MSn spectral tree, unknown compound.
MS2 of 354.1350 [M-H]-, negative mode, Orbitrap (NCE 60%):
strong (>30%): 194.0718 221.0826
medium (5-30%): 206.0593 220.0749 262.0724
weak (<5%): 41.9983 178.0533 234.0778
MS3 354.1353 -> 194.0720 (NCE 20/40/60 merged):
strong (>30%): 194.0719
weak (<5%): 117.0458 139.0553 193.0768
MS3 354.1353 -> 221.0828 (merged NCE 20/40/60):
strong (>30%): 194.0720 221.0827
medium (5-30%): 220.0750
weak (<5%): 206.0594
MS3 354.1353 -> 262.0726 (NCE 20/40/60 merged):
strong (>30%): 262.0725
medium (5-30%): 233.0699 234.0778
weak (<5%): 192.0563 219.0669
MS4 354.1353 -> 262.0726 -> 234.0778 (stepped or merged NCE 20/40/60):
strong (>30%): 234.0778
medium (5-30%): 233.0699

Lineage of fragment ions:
C21H16N5O- -(C9H8N2O)-> C12H8N3-
C21H16N5O- -(C8H7NO)-> C13H9N4-
C21H16N5O- -(C7H8)-> C14H8N5O- -(CO)-> C13H8N5-
formula	C21H17N5O
smiles	O=C1Nc2cc3[nH]nc(-c4ccncc4)c3cc2CN1Cc1ccccc1
